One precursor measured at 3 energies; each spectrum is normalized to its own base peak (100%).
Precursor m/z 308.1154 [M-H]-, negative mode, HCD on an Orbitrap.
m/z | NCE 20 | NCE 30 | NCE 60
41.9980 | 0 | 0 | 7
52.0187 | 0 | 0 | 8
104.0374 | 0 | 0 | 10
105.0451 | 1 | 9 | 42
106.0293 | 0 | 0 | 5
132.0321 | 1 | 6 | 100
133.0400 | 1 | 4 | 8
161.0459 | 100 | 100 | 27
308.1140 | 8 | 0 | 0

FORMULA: C16H15N5O2
SMILES: O=C(NCCc1ccccc1)Nc1ccc2[nH]nnc(=O)c2c1
